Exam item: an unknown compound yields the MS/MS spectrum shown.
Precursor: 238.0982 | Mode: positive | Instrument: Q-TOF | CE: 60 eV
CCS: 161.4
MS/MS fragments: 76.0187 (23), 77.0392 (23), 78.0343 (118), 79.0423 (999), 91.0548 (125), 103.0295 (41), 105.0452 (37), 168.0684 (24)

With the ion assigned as [M+H]+, the free molecule has mass 238.0982 - 1.0073 = 237.0909.
Mass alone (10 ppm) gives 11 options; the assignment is C14H11N3O, error +3.0 ppm, RDBE 11.
Explaining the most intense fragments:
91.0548 C7H7+, loss of C7H5N3O
79.0423 C5H5N+, loss of C9H7N2O
78.0343 C5H4N+, loss of C9H8N2O
Verdict: Cc1ccc(-c2noc(-c3cccnc3)n2)cc1 (formula C14H11N3O).
